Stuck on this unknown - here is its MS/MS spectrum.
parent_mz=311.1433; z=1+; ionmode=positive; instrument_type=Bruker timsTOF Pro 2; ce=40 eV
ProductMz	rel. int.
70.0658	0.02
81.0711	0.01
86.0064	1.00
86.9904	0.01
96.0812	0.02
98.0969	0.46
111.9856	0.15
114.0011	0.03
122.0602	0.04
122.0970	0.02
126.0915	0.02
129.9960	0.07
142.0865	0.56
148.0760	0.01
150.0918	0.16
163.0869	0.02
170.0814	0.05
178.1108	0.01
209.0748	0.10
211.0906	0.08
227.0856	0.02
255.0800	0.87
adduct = [M+H]+
neutral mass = 310.1351
precursor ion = C15H23N2O3S+
fragments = 255.0800 C11H15N2O3S+, 211.0906 C10H15N2OS+, 209.0748 C10H13N2OS+, 150.0918 C9H12NO+, 142.0865 C7H12NO2+, 111.9856 C4H2NOS+, 98.0969 C6H12N+, 86.0064 C3H4NS+
formula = C15H22N2O3S
rdbe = 6
smiles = CC(C)(C)OC(=O)C1C(C)CCCN1C(=O)c1cncs1
